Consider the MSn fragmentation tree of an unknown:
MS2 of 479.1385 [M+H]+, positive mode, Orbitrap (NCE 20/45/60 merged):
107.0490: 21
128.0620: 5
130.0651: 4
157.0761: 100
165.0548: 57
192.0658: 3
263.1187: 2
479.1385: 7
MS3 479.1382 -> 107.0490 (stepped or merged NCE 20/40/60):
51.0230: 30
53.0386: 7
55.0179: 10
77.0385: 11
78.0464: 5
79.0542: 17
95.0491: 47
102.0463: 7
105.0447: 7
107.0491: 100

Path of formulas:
C24H23N4O5S+ -(C17H16N4O4S)-> C7H7O+
Which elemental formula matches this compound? C24H22N4O5S. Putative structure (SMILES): c1ccc(OCC(=O)O)cc1CN(Cc1ccc(-n2cccn2)cc1)S(=O)(=O)c1cccnc1. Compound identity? Taprenepag.
